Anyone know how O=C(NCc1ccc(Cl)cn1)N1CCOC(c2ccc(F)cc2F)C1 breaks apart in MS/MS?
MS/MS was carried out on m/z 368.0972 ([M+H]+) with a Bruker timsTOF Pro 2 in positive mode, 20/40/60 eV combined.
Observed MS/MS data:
90.034 64; 99.000 47; 126.011 999; 127.036 31; 169.017 980; 182.078 31; 200.089 434; 368.098 47
CCS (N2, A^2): 186.2
